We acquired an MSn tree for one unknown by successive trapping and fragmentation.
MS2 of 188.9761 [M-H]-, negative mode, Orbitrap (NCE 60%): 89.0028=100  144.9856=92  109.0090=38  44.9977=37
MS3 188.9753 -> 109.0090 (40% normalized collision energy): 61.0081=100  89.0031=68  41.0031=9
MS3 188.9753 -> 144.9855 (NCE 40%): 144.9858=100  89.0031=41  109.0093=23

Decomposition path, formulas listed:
C7H3ClFO3- -(CHClO2)-> C6H2FO-
C7H3ClFO3- -(CO2)-> C6H3ClFO-
Give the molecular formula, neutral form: C7H4ClFO3
Compound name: 3-chloro-5-fluoro-4-hydroxybenzoic acid
Proposed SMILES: O=C(O)c1cc(F)c(O)c(Cl)c1
